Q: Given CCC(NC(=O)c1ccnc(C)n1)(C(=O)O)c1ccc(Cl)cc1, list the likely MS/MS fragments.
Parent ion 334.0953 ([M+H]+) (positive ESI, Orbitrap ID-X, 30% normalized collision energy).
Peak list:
strong (>30%): 141.0102 138.0663 169.0417
medium (5-30%): 168.0577 57.0334 125.0152 151.0310 123.0553
